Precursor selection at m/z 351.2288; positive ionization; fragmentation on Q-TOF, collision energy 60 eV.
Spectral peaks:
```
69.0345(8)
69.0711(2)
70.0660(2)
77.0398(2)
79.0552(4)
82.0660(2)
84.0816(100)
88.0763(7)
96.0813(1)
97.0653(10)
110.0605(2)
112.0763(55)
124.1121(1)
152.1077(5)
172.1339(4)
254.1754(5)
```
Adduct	[M+H]+
Formula	C19H30N2O4
Smiles	CC1CN(C(=O)C2CCCN(C(=O)C3CC3)C2)CC2(CCCOC2)O1
